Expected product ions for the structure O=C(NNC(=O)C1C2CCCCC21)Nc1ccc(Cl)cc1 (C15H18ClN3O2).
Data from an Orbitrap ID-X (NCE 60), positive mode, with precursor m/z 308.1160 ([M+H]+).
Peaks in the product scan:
53.038 | 17 "C4H5+"
55.018 | 92
55.054 | 15 "C4H7+"
67.054 | 69 "C5H7+"
79.054 | 50 "C6H7+"
81.033 | 37 "C5H5O+"
81.069 | 44 "C6H9+"
93.069 | 14 "C7H9+"
95.085 | 100 "C7H11+"
105.069 | 6 "C8H9+"
113.107 | 5 "C6H13N2+"
123.080 | 37 "C8H11O+"
